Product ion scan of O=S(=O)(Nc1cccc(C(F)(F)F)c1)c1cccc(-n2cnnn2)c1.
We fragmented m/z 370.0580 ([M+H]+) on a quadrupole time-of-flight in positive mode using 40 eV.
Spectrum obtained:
90.034 ... 9, 91.041 ... 10, 92.049 ... 5, 103.042 ... 3, 113.020 ... 3, 114.028 ... 13, 117.045 ... 42, 118.053 ... 100, 119.061 ... 76, 120.025 ... 3, 133.027 ... 6, 140.031 ... 23, 141.038 ... 22, 146.059 ... 10, 160.038 ... 22, 161.045 ... 16, 211.068 ... 3, 216.062 ... 3, 238.079 ... 6, 307.035 ... 16
